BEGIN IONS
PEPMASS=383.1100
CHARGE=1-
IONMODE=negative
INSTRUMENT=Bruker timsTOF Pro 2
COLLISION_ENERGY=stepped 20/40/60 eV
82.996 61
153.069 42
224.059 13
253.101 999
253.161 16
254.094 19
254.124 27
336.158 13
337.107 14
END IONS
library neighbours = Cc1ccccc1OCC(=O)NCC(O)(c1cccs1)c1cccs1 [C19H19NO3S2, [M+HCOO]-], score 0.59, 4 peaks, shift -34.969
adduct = [M+HCOO]-
candidate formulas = C16H22N2O2S2 (-1.4 ppm), C10H21F3N2O5S (-1.6 ppm), C18H23ClO2S (+3.2 ppm), C13H23ClF4OS (+7.0 ppm), C11H14N8O5 (+9.1 ppm); 79 CHNOPSFCl formulas within 10 ppm
formula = C16H22N2O2S2
name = N-[(thiolan-2-yl)methyl]-1-(thiophene-2-carbonyl)piperidine-2-carboxamide
smiles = C1(CNC(=O)C2CCCCN2C(=O)c2cccs2)CCCS1
